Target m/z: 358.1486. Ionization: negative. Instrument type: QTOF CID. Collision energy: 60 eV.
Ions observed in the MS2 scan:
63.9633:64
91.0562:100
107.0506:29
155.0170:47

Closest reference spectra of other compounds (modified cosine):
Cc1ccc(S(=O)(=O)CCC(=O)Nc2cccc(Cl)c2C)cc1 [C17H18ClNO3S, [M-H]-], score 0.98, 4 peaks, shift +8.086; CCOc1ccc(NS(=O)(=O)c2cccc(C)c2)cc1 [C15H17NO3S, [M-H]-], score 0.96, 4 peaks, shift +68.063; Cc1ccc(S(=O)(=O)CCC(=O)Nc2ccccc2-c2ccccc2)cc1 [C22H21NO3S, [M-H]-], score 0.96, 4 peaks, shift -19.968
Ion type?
[M-H]-
Candidate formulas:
C13H25N7OS2 (-0.9 ppm), C20H25NO3S (+1.0 ppm), C13H31ClN3O2PS (-1.2 ppm), C15H32Cl2NO2P (+3.1 ppm), C13H22FN7O2S (+5.3 ppm); 62 CHNOPSFCl formulas within 10 ppm
Empirical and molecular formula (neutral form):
C20H25NO3S
What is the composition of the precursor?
C20H24NO3S-
Determine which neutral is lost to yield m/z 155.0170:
C13H17NO
Identify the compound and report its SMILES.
CCc1cccc(CC)c1NC(=O)CCS(=O)(=O)c1ccc(C)cc1
